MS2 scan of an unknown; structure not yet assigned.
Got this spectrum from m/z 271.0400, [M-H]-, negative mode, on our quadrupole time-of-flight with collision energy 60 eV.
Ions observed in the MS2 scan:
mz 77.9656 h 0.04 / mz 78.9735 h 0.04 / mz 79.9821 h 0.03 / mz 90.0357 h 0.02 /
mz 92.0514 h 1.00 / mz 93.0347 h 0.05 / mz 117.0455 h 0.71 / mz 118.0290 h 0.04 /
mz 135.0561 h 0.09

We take [M-H]-, so the intact neutral weighs 271.0400 + 1.0073 = 272.0473 Da.
Of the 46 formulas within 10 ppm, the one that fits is C10H12N2O5S (+2.1 ppm, RDBE 6).
Observed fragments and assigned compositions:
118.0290 C7H4NO-, loss of C3H7NO4S
92.0514 C6H6N-, loss of C4H5NO5S
78.9735 HNO2S-, loss of C10H10NO3
77.9656 NO2S-, loss of C10H11NO3
Fragment-to-structure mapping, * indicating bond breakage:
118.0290 *c1ccc(C(N)=O)cc1
78.9735 *NS(*)(=O)=O
77.9656 *NS(*)(=O)=O
The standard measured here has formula C10H12N2O5S and structure NC(=O)c1ccc(S(=O)(=O)NCCC(=O)O)cc1.
